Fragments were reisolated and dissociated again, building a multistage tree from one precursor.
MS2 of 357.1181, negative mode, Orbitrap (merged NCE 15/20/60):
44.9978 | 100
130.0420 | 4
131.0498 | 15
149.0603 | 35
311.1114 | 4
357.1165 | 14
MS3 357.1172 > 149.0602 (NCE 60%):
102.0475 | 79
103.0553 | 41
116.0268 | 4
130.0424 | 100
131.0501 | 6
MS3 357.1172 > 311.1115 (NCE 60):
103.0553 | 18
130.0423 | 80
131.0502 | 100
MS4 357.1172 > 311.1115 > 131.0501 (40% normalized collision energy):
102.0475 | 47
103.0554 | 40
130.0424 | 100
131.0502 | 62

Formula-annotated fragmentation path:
C16H21O9- -(C7H12O7)-> C9H9O2-
C16H21O9- -(CH2O2)-> C15H19O7- -(C6H12O6)-> C9H7O-
1. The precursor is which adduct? [M+HCOO]-
2. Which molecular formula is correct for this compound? C15H20O7
3. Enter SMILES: OCC=Cc1ccc(OC2OC(CO)C(O)C(O)C2O)cc1
4. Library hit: p-Coumaryl alcohol 4-O-glucoside
